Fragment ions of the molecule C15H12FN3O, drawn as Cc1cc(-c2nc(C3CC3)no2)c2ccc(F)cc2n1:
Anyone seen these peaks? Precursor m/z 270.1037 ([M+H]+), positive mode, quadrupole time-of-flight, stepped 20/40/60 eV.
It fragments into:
133.045|11  146.040|7  160.056|9  161.064|100  230.073|5  270.105|68
